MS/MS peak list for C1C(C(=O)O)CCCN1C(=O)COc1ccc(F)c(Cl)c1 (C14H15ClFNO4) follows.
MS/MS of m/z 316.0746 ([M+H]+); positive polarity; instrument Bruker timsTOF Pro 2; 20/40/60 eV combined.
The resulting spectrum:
# ProductMz, Rel. Int., ion
84.0812, 0.336, C5H10N+
94.0659, 0.223, 
126.0922, 0.307, C7H12NO+
128.0715, 0.228, C6H10NO2+
152.0718, 1.000, 
270.0698, 0.249, C13H14ClFNO2+
298.0648, 0.289, C14H14ClFNO3+
316.0753, 0.432, C14H16ClFNO4+
Ion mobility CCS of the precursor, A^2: 170.4
